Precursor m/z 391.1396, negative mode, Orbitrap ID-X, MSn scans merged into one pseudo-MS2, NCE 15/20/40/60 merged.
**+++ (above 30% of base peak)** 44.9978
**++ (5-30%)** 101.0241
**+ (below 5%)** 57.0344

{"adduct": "[M+HCOO]-", "formula": "C19H22O6", "name": "Cynaropicrin", "smiles": "C=C(CO)C(=O)OC1CC(=C)C2CC(O)C(=C)C2C2OC(=O)C(=C)C12"}
